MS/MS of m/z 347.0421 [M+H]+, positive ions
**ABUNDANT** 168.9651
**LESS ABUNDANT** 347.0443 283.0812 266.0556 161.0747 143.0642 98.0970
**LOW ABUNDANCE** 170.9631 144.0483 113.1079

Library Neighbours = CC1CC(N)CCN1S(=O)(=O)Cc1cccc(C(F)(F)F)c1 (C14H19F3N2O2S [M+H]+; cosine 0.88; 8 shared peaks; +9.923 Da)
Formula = C13H19BrN2O2S
Smiles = CC1CC(N)CCN1S(=O)(=O)Cc1ccc(Br)cc1
Instrument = Bruker timsTOF Pro 2
Collision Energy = 20 eV
Ccs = 173.8
